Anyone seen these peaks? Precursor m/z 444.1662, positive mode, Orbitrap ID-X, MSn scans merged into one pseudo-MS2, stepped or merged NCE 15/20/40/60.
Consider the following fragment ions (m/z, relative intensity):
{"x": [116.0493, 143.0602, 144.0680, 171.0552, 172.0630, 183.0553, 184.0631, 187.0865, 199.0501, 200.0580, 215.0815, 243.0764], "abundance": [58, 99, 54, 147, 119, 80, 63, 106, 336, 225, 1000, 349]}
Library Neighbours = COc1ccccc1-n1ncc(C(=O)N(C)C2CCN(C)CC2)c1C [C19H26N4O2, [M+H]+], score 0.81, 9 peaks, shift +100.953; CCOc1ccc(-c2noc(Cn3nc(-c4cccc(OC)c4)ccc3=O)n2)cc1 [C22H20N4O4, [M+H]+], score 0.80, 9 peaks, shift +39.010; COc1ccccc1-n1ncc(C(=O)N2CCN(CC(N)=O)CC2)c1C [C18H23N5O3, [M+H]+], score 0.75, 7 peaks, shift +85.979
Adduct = [M+H]+
Candidate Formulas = C22H23F2N5OS (-0.5 ppm), C24H21N5O4 (-1.0 ppm), C10H28Cl2FN9O5 (+3.3 ppm); 95 CHNOPSFCl formulas within 5 ppm
Formula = C24H21N5O4
Fragments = 243.0764 C13H11N2O3+, 215.0815 C12H11N2O2+, 200.0580 C11H8N2O2+, 199.0501 C11H7N2O2+, 171.0552 C10H7N2O+
Smiles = COc1ccccc1-c1ccc(=O)n(CC(=O)Nc2ccccc2-c2ccc(=O)n(C)n2)n1
